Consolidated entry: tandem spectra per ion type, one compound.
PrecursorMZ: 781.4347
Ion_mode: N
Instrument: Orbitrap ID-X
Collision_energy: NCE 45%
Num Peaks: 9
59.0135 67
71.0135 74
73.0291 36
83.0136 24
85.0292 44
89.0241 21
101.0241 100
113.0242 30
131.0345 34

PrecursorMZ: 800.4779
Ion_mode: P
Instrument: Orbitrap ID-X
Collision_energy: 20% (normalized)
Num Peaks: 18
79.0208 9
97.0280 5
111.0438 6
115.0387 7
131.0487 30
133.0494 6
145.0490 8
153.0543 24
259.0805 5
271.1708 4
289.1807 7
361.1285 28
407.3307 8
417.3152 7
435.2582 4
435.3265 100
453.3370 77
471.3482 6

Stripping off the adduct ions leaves 782.4420 from 781.4347 as [M-H]-; 782.4441 from 800.4779 as [M+NH4]+.
1. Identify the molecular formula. C41H66O14
2. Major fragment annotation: from the [M+NH4]+ precursor, 453.3370 C30H45O3+; 435.3265 C30H43O2+; 407.3307 C29H43O+; 153.0543 C8H9O3+; 145.0490 C6H9O4+
3. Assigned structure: CC(=CCCC(C)C1CC(O)C2(C)C3CCC4C(C)(C)C(OC5OCC(O)C(O)C5OC5OC(CO)C(O)C(O)C5O)CCC45CC35CC(O)C12C)C(=O)O
